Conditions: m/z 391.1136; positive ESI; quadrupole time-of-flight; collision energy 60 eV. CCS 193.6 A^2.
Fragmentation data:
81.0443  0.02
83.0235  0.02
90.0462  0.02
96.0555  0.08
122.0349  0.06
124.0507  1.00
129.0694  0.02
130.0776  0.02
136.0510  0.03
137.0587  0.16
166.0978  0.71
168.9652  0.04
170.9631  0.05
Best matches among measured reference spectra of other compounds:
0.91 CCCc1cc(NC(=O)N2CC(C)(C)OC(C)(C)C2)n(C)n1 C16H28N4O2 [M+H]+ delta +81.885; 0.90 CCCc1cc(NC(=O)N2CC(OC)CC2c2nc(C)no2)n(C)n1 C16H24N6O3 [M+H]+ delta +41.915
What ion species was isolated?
[M+H]+
Formula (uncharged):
C18H23BrN4O
PRECURSOR_FORMULA:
C18H24BrN4O+
Assigned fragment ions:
166.0978 C8H12N3O+; 137.0587 C6H7N3O+; 124.0507 C5H6N3O+; 122.0349 C5H4N3O+; 96.0555 C4H6N3+
Can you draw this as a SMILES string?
CCCc1cc(NC(=O)N2CC(Cc3ccccc3Br)C2)n(C)n1
